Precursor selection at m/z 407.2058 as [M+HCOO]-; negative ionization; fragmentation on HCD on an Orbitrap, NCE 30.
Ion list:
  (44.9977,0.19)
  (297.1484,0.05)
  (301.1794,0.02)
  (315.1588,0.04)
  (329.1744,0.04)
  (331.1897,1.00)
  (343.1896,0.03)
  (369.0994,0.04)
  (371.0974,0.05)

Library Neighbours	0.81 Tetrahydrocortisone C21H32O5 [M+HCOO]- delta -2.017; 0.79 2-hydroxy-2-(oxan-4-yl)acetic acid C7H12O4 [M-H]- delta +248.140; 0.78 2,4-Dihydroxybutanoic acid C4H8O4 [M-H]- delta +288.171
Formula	C21H30O5
Np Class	Terpenoids > Steroids > Pregnane steroids
Name	hydrocortisone
Smiles	CC12CCC(=O)C=C1CCC1C2C(O)CC2(C)C1CCC2(O)C(=O)CO
Main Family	Hominidae
